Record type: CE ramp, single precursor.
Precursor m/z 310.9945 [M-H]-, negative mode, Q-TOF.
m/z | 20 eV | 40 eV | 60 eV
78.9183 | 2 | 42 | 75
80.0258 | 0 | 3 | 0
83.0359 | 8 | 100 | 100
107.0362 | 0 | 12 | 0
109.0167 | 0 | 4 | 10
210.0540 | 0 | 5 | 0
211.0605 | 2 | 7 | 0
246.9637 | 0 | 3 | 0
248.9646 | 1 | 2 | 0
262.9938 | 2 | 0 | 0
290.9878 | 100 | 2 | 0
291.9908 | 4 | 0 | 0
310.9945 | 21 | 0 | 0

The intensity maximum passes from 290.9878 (C11H8BrN4O-) at low energy to 83.0359 (C2H3N4-) at high energy.
1. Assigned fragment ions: 290.9878 C11H8BrN4O-, 107.0362 C4H3N4-, 83.0359 C2H3N4-, 78.9183 Br-
2. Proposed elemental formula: C11H10BrFN4O
3. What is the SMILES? O=C(CCc1ccc(Br)cc1F)Nc1nnc[nH]1
4. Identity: 3-(4-bromo-2-fluorophenyl)-N-(4H-1,2,4-triazol-3-yl)propanamide
